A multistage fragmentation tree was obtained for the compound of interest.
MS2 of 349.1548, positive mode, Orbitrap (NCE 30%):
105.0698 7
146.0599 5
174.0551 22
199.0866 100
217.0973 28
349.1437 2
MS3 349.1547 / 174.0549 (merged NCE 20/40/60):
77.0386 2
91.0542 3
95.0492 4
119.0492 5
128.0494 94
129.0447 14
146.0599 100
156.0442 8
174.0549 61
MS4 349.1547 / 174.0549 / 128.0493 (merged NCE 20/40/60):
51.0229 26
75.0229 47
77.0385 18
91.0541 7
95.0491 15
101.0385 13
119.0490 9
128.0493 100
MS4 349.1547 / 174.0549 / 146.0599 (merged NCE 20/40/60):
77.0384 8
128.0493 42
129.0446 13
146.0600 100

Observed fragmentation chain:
C21H21N2O3+, minus C11H13NO gives C10H8NO2+, minus CH2O2 gives C9H6N+
C21H21N2O3+, minus C11H13NO gives C10H8NO2+, minus CO gives C9H8NO+
Adduct	[M+H]+
Formula	C21H20N2O3
Smiles	Cc1ccc(CC(=O)OCCNC(=O)c2ccc3ccccc3n2)cc1
